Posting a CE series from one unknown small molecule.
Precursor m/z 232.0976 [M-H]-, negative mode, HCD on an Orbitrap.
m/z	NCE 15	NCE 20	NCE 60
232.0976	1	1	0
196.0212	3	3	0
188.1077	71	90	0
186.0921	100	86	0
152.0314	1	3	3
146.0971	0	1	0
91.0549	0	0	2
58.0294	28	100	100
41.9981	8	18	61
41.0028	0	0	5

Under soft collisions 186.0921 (C12H12NO-) leads; under hard collisions 58.0294 (C2H4NO-) leads.
MS2 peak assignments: 188.1077 C12H14NO-; 186.0921 C12H12NO-; 58.0294 C2H4NO-; 41.9981 CNO-
Elemental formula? C13H15NO3
Structure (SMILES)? C1CCc2ccccc2C1(NC(C)=O)C(=O)O
